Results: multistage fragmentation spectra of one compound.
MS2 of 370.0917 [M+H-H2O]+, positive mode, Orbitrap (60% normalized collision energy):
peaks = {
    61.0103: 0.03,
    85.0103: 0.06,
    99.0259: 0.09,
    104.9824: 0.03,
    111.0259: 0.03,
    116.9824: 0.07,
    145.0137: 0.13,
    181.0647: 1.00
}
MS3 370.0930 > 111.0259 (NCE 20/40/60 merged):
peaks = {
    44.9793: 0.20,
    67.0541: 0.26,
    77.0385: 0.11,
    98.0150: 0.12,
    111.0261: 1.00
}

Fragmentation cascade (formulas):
C20H20NO2S2+ -(C14H13NO2S)-> C6H7S+
Formula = C20H21NO3S2
Name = N-[(6-hydroxy-1,4-dithiepan-6-yl)methyl]-9H-xanthene-9-carboxamide
Smiles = O=C(NCC1(O)CSCCSC1)C1c2ccccc2Oc2ccccc21
